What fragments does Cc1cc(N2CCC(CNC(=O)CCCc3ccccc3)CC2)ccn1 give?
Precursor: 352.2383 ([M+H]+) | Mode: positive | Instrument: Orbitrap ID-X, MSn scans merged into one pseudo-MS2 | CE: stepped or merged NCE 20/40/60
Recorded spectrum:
65.038 9 C5H5+
91.054 20 C7H7+
93.057 11 C6H7N+
121.076 12 C7H9N2+
129.070 12 C10H9+
189.139 40 C12H17N2+
206.165 30 C12H20N3+
352.238 100 C22H30N3O+
